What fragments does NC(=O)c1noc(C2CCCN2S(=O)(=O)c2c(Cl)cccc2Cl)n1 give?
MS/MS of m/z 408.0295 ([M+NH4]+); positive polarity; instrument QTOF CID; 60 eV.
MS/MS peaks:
strong (> 30 %): m/z 144.961 [C6H3Cl2+]; 160.956
medium (5–30 %): m/z 108.984 [C6H2Cl+]; 132.961; 172.968; 208.923 [C6H3Cl2O2S+]
